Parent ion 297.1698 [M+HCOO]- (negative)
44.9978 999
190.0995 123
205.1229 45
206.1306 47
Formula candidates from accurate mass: C10H25ClN4O (-0.4 ppm), C13H26F2S (-2.9 ppm), C15H24O3 (-3.8 ppm); 5 CHNOPSFCl formulas within 5 ppm
Proposed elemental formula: C15H24O3
Key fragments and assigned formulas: 206.1306 C13H18O2-, 205.1229 C13H17O2-, 190.0995 C12H14O2-
Predicted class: Organic oxygen compounds > Organooxygen compounds > Carbonyl compounds
Identify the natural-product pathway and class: Terpenoids > Sesquiterpenoids
Tentative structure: CC1=CC(=O)C2C(C)(C)CCCC2(C)C1(O)CO
Can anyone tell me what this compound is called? 9alpha,11-Dihydroxydrim-7-en-6-one
Which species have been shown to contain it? Aspergillus ustus
Which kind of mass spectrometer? Orbitrap ID-X
Which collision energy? NCE 60
